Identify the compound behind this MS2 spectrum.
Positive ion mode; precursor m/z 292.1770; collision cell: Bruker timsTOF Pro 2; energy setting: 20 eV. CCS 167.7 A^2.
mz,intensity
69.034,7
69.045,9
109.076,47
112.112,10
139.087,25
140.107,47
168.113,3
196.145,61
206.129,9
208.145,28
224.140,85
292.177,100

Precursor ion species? [M+H]+. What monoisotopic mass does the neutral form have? 291.1695. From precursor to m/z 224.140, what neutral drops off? C3H4N2. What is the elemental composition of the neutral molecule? C14H21N5O2. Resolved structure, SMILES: Cc1noc(C(NC(=O)C(C)(C)n2cccn2)C(C)C)n1.
